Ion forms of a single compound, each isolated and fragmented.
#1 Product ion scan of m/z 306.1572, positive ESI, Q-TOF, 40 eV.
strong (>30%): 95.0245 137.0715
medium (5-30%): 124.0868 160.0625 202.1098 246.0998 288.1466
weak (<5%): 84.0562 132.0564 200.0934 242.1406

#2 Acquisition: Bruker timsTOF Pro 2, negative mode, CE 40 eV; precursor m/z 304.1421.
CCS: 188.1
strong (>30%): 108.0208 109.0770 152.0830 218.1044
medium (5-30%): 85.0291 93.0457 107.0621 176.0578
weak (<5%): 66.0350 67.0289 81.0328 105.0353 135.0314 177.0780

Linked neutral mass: 305.1499 from 306.1572 as [M+H]+, 305.1494 from 304.1421 as [M-H]-
FORMULA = C14H19N5O3
FRAGMENTS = from the [M+H]+ precursor, 246.0998 C11H12N5O2+, 202.1098 C10H12N5+, 160.0625 C7H6N5+, 137.0715 C7H9N2O+, 95.0245 C4H3N2O+
SMILES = c1cc(NC(=O)c2ccn(C(C)C)n2)nn1C(C)(C)C(=O)O
